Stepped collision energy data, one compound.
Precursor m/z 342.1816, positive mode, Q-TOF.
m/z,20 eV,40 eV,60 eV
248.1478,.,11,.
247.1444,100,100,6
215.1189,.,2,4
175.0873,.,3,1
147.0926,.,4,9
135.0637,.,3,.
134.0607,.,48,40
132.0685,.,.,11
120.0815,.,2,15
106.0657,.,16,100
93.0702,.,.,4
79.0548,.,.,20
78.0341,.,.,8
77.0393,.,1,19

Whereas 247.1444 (C14H19N2O2+) is the most intense fragment under gentle conditions, 106.0657 (C7H8N+) prevails under harsh ones.
Which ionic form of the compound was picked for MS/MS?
[M+H]+
Elemental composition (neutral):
C19H23N3O3
Enter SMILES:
CCc1cncc(C(=O)N2CC(OC)CC2COc2cccnc2)c1
Name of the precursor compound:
3-ethyl-5-[(2S,4R)-4-methoxy-2-[(pyridin-3-yloxy)methyl]pyrrolidine-1-carbonyl]pyridine
